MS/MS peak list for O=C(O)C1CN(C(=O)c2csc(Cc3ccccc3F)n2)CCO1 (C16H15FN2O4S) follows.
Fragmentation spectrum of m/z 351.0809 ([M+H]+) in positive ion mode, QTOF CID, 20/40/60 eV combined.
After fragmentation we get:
S (> 30 %): 220.024 [C11H7FNOS+], 351.082 [C16H16FN2O4S+]. M (5–30 %): 109.045 [C7H6F+], 152.010, 192.028 [C10H7FNS+], 238.034, 305.076 [C15H14FN2O2S+]. W (≤ 5 %): 86.061 [C4H8NO+], 141.017, 191.021.
Ion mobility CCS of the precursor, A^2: 173.9
